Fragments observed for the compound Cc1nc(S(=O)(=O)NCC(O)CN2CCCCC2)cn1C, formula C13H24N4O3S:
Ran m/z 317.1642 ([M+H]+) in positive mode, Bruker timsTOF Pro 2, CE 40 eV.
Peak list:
214.065:6[C8H12N3O2S+] 188.049:10[C6H10N3O2S+] 159.023:73[C5H7N2O2S+] 142.123:19[C8H16NO+] 124.112:100[C8H14N+] 98.097:68[C6H12N+] 96.081:7[C6H10N+]
